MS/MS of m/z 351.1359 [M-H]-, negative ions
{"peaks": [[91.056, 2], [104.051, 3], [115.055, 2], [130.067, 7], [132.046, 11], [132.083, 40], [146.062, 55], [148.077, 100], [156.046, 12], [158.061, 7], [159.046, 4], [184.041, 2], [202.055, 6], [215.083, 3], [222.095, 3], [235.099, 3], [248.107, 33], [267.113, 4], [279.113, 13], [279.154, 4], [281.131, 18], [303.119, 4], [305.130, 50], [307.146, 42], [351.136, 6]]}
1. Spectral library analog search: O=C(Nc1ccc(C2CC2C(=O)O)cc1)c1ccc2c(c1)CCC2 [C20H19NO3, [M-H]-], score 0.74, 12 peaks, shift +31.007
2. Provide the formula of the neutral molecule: C20H20N2O4
3. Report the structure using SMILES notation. CN(C)C(=O)c1cccc(C(=O)Nc2ccc(C3CC3C(=O)O)cc2)c1
4. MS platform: Bruker timsTOF Pro 2
5. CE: 40 eV
6. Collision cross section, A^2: 184.9
